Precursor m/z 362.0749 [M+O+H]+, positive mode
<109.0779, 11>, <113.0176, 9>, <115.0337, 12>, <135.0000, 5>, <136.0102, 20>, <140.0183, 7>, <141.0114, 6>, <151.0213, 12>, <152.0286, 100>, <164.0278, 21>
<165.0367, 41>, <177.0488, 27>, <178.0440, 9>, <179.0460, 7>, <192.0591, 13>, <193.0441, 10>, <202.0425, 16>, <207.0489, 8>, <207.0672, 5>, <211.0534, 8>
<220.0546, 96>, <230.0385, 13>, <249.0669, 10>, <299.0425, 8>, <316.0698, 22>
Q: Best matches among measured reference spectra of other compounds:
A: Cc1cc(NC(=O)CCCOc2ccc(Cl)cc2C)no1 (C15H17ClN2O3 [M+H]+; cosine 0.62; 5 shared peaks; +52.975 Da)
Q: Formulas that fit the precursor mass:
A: C12H16N3O7P (+0.4 ppm), C15H15N5OS2 (+2.6 ppm), C10H21FN3O3PS2 (-5.5 ppm), C23H8FN3 (+7.2 ppm), C13H16ClF4NO3 (-8.0 ppm); 96 CHNOPSFCl formulas within 10 ppm
Q: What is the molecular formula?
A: C15H15N5OS2
Q: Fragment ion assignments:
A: 220.0546 C10H10N3OS+, 177.0488 C9H9N2S+, 152.0286 C6H6N3S+
Q: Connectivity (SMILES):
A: Cc1nscc1NC(=O)C1CCCN1c1ncnc2sccc12
Q: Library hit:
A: N-(3-methyl-1,2-thiazol-4-yl)-1-{thieno[2,3-d]pyrimidin-4-yl}pyrrolidine-2-carboxamide
Q: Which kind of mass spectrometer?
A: Bruker timsTOF Pro 2
Q: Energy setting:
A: 40 eV
Q: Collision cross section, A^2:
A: 151.1
